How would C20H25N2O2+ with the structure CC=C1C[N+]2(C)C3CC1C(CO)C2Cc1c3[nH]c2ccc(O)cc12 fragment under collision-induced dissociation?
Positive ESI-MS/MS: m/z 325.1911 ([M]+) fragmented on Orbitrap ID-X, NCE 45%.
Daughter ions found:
(307.182, 100) "C20H23N2O+"; (152.107, 66) "C9H14NO+"; (135.104, 62) "C9H13N+"; (160.112, 52) "C11H14N+"; (136.112, 48) "C9H14N+"; (148.112, 45) "C10H14N+"; (134.097, 41) "C9H12N+"; (149.120, 30) "C10H15N+"
